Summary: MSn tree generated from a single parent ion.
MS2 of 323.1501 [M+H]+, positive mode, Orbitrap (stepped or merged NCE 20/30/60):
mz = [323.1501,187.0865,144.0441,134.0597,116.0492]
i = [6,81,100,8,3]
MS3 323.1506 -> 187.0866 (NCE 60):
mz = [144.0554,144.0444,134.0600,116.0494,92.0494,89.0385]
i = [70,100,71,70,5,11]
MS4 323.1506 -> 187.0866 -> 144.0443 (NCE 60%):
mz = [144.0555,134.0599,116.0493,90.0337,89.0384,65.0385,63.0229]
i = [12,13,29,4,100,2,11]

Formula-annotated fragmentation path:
C18H19N4O2+ -(C7H8N2O)-> C11H11N2O+ -(C2H5N)-> C9H6NO+
- Molecular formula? C18H18N4O2
- Predicted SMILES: O=C(NCCn1cnc(C2CC2)cc1=O)c1ccc2cc[nH]c2c1
